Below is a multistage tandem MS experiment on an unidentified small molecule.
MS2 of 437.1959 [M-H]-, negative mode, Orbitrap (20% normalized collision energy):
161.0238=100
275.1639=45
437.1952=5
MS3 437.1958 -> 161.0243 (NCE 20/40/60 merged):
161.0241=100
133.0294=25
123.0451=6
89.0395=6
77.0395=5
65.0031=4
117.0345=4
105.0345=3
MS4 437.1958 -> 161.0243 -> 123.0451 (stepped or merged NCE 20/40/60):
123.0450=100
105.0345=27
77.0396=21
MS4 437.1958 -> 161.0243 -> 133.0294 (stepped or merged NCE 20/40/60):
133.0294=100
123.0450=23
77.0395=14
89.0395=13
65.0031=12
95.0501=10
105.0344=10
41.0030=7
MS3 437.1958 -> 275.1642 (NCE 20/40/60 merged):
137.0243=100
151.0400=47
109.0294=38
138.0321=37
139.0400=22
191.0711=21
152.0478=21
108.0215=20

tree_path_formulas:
C26H29O6- -(C17H24O3)-> C9H5O3- -(CO)-> C8H5O2-
C26H29O6- -(C9H6O3)-> C17H23O3-
FORMULA: C26H30O6
CLASS: Flavans
NAME: Kurarinone
SMILES: C=C(C)C(CC=C(C)C)Cc1c(O)cc(OC)c2c1OC(c1ccc(O)cc1O)CC2=O
